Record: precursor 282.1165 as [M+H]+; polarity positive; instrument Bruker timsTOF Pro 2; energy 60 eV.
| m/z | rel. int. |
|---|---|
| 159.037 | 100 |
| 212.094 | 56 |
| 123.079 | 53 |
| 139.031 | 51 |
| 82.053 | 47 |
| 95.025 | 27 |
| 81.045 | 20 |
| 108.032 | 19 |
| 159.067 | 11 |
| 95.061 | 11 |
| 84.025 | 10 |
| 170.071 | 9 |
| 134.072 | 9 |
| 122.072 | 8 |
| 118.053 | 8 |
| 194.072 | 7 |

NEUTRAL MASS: 281.1088
FORMULA: C12H13F2N5O
RDBE: 8
GROUPS: amide, pyrazole, pyrimidine
SMILES: Cc1nccc(CNC(=O)c2ccn(CC(F)F)n2)n1
